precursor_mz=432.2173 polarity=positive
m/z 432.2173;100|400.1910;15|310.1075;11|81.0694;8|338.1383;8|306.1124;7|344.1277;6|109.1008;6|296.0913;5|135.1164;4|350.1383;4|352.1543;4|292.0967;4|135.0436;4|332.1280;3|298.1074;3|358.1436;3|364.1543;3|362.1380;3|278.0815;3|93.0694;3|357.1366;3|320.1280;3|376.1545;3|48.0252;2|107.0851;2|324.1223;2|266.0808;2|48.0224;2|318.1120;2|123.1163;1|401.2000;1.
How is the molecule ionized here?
[M+H-H2O]+
Formula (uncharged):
C27H31NO5
What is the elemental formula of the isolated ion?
C27H30NO4+
Exercise: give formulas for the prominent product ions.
400.1910 C26H26NO3+, 310.1075 C18H16NO4+, 81.0694 C6H9+
Which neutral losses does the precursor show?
CH4O (methanol) to 400.1910
Calculate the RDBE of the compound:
13
Class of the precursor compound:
Organoheterocyclic compounds > Quinolines and derivatives > Phenylquinolines
Which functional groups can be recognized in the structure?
lactam, alcohol, methoxy, benzene ring, prenyl
SMILES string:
COc1ccc(C2(O)c3c(ccc4c3OC(C)(CCC=C(C)C)C=C4)NC(=O)C2OC)cc1
MS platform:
Orbitrap ID-X
Energy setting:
NCE 20
